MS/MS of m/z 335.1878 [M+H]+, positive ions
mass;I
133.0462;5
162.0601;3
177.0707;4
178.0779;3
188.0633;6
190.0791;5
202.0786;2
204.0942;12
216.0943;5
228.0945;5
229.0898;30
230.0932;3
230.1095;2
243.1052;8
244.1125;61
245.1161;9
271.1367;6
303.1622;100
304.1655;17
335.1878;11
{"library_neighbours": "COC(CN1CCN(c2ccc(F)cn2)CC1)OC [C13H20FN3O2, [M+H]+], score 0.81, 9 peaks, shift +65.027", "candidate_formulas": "C17H23FN4O2 (+0.1 ppm), C20H30S2 (+4.9 ppm), C11H25F3N4O4 (-6.8 ppm), C17H28F2O2S (+8.1 ppm); 29 CHNOPSFCl formulas within 10 ppm", "formula": "C17H23FN4O2", "neutral_losses": "CH4O (methanol) to 303.1622", "smiles": "COC(CN1CCN(c2cc(-c3ccccc3F)n[nH]2)CC1)OC", "instrument": "Bruker timsTOF Pro 2", "collision_energy": "stepped 20/40/60 eV", "ccs": "182.6"}
